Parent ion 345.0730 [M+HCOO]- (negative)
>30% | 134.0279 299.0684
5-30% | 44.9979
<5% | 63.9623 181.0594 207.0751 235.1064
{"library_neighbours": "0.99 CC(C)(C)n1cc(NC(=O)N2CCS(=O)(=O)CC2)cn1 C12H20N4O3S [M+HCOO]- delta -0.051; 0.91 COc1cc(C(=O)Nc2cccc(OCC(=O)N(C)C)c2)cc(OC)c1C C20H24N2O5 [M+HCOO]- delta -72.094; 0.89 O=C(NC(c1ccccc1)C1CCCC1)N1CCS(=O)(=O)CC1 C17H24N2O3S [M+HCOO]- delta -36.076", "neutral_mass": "300.0755", "candidate_formulas": "C10H15F3N2O3S (-2.5 ppm), C8H9F5N6O (-3.3 ppm), C18H11F3O (-4.7 ppm), C10H21ClN2O2S2 (+5.0 ppm); 28 CHNOPSFCl formulas within 5 ppm", "formula": "C10H15F3N2O3S", "fragments": "299.0684 C10H14F3N2O3S-, 207.0751 C8H10F3N2O-, 134.0279 C4H8NO2S-, 63.9623 O2S-", "smiles": "O=C(NCC1(C(F)(F)F)CC1)N1CCS(=O)(=O)CC1", "instrument": "Orbitrap ID-X", "collision_energy": "20% (normalized)"}
